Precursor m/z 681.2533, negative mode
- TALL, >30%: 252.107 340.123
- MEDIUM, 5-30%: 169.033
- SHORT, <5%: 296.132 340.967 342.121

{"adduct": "[2M-H]-", "formula": "C16H23NO5S", "fragments": "340.123 C16H22NO5S-, 252.107 C13H18NO2S-, 169.033 C8H9O2S-", "groups": "carboxylic acid; alcohol; sulfonamide; benzene ring; piperidine", "smiles": "O=S(=O)(c1cc(C)c(C)c(C(=O)O)c1)N1CCCC(C(C)O)C1", "instrument": "Bruker timsTOF Pro 2", "collision_energy": "20/40/60 eV combined", "ccs": "244.2"}
